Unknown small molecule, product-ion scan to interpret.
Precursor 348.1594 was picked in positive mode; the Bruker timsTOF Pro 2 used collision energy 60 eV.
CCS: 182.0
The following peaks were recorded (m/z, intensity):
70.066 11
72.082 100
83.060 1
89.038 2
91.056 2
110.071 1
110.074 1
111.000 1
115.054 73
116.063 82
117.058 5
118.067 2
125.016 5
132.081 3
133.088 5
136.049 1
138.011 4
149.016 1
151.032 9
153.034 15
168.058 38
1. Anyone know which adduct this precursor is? [M+H]+
2. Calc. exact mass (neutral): 347.1513
3. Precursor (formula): C17H23ClN5O+
4. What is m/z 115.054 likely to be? C9H7+
5. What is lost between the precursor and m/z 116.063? C8H15ClN5O
6. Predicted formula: C17H22ClN5O
7. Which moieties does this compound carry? tertiary amine, urea, benzene ring, pyrazole, aryl chloride
8. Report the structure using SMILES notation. CN(C)CCn1ccc(NC(=O)NC2(c3cccc(Cl)c3)CC2)n1
